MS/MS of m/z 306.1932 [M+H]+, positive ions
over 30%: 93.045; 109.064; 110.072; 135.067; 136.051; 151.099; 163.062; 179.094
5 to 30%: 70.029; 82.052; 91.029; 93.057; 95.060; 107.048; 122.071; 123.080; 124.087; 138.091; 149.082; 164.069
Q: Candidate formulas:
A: C12H24FN5O3 (-1.3 ppm), C15H23N5O2 (+2.5 ppm), C12H27N5O2S (-8.6 ppm), C10H21F2N9 (-9.4 ppm); 10 CHNOPSFCl formulas within 10 ppm
Q: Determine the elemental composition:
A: C15H23N5O2
Q: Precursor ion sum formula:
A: C15H24N5O2+
Q: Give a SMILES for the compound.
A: Cc1cc(NC(=O)N2CCOCC2C2CC2)c(N(C)C)nn1
Q: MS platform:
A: Bruker timsTOF Pro 2
Q: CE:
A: 60 eV
Q: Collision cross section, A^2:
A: 175.1
